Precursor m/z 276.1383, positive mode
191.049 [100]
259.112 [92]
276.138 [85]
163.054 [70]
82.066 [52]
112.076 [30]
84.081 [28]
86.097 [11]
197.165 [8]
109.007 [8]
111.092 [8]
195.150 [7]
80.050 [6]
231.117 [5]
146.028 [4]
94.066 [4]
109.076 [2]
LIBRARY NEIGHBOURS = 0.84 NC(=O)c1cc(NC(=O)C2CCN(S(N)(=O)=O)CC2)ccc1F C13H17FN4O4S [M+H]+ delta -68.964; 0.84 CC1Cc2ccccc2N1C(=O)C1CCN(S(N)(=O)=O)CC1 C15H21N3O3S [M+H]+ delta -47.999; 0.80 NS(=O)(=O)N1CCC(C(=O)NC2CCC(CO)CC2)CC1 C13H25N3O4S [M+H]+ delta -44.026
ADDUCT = [M+H]+
NEUTRAL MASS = 275.1304
CANDIDATE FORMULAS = C11H18F5NO (+0.6 ppm), C11H21N3O3S (+2.4 ppm), C12H22NO4P (+8.6 ppm); 17 CHNOPSFCl formulas within 10 ppm
FORMULA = C11H21N3O3S
NEUTRAL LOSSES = H3N (ammonia) to 259.112
SMILES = C1CCC(NC(=O)C2CCN(S(N)(=O)=O)CC2)C1
INSTRUMENT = Bruker timsTOF Pro 2
COLLISION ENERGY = stepped 20/40/60 eV
CCS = 164.5
